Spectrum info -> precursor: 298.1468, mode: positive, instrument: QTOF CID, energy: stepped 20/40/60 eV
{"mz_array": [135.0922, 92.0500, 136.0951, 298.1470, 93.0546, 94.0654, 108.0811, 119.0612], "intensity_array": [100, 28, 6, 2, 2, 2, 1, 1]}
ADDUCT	[M+H]+
CANDIDATE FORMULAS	C15H23NO3S (-1.1 ppm), C16H16FN5 (+1.9 ppm), C13H22F3NOS (+7.1 ppm), C11H25ClN3O2P (+7.5 ppm), C13H20FN5S (-9.5 ppm); 23 CHNOPSFCl formulas within 10 ppm
FORMULA	C16H16FN5
SMILES	C(Nc1ncnc2c(F)cccc12)c1cccnc1N(C)C
